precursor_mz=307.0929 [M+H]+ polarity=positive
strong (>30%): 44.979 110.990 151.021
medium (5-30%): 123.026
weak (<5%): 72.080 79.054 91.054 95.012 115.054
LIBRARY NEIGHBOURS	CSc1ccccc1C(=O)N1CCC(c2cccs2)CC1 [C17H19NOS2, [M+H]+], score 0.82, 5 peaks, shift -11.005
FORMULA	C15H18N2OS2
PRECURSOR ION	C15H19N2OS2+
SMILES	CSc1ccccc1C(=O)Nc1nc(C(C)(C)C)cs1
INSTRUMENT	Orbitrap ID-X
COLLISION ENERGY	NCE 60
